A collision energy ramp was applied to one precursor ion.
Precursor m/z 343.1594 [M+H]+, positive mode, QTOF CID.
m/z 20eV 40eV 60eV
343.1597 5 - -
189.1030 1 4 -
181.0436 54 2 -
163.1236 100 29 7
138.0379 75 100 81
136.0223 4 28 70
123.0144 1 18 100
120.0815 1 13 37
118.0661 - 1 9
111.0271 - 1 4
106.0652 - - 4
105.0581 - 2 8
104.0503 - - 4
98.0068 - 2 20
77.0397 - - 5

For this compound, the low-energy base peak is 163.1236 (C10H15N2+) and the high-energy base peak is 123.0144 (C6H5NS+).
Question: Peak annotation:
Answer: 181.0436 C8H9N2OS+, 163.1236 C10H15N2+, 138.0379 C7H8NS+, 136.0223 C7H6NS+, 123.0144 C6H5NS+, 120.0815 C8H10N+, 98.0068 C4H4NS+
Question: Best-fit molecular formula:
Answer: C18H22N4OS
Question: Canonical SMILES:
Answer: O=C(NC(c1nccs1)C1CC1)N1CCN(c2ccccc2)CC1
